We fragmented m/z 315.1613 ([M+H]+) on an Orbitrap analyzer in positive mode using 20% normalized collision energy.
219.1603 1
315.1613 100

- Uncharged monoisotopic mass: 314.1543
- Formula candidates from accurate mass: C17H19FN4O (-0.8 ppm), C12H19F5N4 (+3.3 ppm), C12H22N6O2S (+4.9 ppm); 19 CHNOPSFCl formulas within 5 ppm
- Suggest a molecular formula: C17H19FN4O
- Identify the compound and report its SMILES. CC(=O)N1CC2CC(C)N(c3ncnc4cc(F)ccc34)C2C1
